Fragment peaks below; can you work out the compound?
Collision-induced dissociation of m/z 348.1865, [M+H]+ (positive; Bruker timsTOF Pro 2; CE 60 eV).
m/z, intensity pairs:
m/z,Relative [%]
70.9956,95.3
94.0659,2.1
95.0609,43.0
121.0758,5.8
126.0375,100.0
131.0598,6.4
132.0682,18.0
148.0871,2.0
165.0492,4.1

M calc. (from [M+H]+): 348.1865 - 1.0073 = 347.1792 Da
With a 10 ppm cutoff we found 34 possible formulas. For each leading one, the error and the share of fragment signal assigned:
C14H26FN5O2S +0.3 ppm, 98%
C15H30N3O2PS -1.2 ppm, 98%
C16H30ClN3OS -1.7 ppm, 90%
C17H25N5OS +3.6 ppm, 100%
Final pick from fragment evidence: C17H25N5OS, at +3.6 ppm, RDBE 8.
With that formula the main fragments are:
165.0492 C8H9N2S+, loss of C9H17N3O
126.0375 C6H8NS+, loss of C11H18N4O
121.0758 C7H9N2+, loss of C10H17N3OS
95.0609 C5H7N2+, loss of C12H19N3OS
Portions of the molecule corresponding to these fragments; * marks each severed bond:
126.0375 *Cc1csc(CC)n1
95.0609 *Cn1cc(C)cn1
Structure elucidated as CCc1nc(CN2CCCN(C(=O)Cn3cc(C)cn3)CC2)cs1; its formula is C17H25N5OS.
